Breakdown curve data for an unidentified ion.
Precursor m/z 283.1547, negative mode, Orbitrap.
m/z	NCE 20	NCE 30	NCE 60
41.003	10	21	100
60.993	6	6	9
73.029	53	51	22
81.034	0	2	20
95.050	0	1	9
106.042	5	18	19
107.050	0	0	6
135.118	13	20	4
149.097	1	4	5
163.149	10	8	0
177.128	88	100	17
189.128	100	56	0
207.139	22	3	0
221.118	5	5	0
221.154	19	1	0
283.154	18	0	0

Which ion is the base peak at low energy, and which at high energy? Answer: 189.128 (C13H17O-) and 41.003 (C2HO-), respectively.
ADDUCT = [M-H]-
FRAGMENTS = 221.154 C14H21O2-, 207.139 C13H19O2-, 189.128 C13H17O-, 177.128 C12H17O-, 135.118 C10H15-, 106.042 C7H6O-, 81.034 C5H5O-, 73.029 C3H5O2-
FORMULA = C15H24O5
SMILES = OC(=O)C(CO)C(C=CC=CCCC)CCC(=O)OC
